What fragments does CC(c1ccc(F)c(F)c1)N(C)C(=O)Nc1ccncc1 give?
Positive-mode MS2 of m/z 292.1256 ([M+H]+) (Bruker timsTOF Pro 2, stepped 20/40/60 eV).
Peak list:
91.055 2
95.061 12
101.040 11
115.036 2
121.041 100
141.052 30
172.094 4
292.126 11
CCS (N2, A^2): 167.8
